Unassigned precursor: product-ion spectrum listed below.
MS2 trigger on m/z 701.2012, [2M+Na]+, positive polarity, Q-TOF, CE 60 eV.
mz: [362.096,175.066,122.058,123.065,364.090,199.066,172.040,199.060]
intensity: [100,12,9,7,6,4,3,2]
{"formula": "C15H18FN3O3S", "smiles": "CCNC(=O)CCS(=O)(=O)Cc1ccn(-c2cccc(F)c2)n1"}
